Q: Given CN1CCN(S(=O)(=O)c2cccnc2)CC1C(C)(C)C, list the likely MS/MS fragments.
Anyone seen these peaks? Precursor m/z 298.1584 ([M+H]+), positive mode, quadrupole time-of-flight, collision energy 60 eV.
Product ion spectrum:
70.066 52
78.034 100
84.068 15
85.076 8
98.097 25
99.092 93
112.112 10
Collision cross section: 168.9
